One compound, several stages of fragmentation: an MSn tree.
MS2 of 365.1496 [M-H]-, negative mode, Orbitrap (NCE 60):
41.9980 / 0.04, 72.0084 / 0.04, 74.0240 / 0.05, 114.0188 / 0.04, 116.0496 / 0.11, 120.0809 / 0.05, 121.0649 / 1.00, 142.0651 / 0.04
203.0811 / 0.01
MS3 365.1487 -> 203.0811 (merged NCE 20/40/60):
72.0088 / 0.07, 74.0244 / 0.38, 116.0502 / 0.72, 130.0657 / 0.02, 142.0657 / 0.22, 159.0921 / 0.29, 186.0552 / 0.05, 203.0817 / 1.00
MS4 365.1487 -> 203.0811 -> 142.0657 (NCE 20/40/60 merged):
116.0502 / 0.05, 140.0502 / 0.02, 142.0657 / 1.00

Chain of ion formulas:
C21H21N2O4- -(C10H10O2)-> C11H11N2O2- -(CH3NO2)-> C10H8N-
Q: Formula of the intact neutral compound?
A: C21H22N2O4
Q: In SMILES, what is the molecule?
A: Cc1ccc(C)c(OCC(=O)NC(Cc2c[nH]c3ccccc23)C(=O)O)c1
Q: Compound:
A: 2-[2-(2,5-dimethylphenoxy)acetamido]-3-(1H-indol-3-yl)propanoicacid
